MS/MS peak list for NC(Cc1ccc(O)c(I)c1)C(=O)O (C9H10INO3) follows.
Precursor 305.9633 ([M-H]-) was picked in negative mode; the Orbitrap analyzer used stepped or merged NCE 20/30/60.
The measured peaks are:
          MZ    Intensity
=========================
     305.962           25
     288.936            4
     244.946            4
     218.930            4
     134.061            5
     126.904          100
